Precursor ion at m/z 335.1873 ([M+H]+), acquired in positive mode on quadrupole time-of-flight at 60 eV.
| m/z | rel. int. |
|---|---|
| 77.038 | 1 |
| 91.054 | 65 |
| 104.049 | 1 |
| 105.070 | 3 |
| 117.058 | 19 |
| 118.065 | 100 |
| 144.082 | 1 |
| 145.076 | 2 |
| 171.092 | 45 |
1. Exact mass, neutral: 334.1794
2. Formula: C20H22N4O
3. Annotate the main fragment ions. 171.092 C11H11N2+; 118.065 C8H8N+; 105.070 C8H9+; 91.054 C7H7+
4. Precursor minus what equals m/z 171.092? C9H12N2O
5. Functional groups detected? urea, benzene ring, imidazole
6. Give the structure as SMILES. c1(C(C)NC(=O)NCCc2ccccc2)nc(-c2ccccc2)c[nH]1
